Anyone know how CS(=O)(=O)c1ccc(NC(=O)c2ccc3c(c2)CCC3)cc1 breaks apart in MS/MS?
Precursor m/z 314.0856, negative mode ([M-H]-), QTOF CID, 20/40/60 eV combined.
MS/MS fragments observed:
LARGE: 235.101 [C16H13NO-] 314.086 [C17H16NO3S-]. MEDIUM: 118.030 [C7H4NO-] 234.093 [C16H12NO-]. SMALL: 90.036 [C6H4N-] 251.095.
Ion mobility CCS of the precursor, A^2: 182.3
